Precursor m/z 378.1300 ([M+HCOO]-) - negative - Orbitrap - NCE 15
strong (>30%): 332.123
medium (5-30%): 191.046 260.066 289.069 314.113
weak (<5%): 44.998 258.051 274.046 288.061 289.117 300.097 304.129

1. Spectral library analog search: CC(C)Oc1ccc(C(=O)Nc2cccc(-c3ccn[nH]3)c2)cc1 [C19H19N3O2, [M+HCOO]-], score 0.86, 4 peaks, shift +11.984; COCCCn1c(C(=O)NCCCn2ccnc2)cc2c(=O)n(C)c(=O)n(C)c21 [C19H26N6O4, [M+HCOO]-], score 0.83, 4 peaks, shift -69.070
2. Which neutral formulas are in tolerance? C11H19F4N3O4 (+1.9 ppm), C16H19N3O5 (-2.0 ppm), C16H22ClF2NO2 (+3.3 ppm), C15H22F2NO3P (+3.8 ppm), C17H23N3S2 (-4.6 ppm); 23 CHNOPSFCl formulas within 5 ppm
3. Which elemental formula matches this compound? C16H19N3O5
4. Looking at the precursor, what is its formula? C17H20N3O7-
5. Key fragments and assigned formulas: 332.123 C16H18N3O5-, 314.113 C16H16N3O4-, 300.097 C15H14N3O4-, 289.069 C13H11N3O5-, 288.061 C13H10N3O5-, 260.066 C12H10N3O4-, 191.046 C9H7N2O3-
6. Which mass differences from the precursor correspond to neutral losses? CH2O2 (formic acid from the adduct) to 332.123
7. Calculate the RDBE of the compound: 9
8. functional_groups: lactam, alcohol, methoxy, pyrimidine
9. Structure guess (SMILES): COC1=Cc2c(nc3n(c2=O)C(C)C(=O)NC3(O)C(C)C)OC=C1
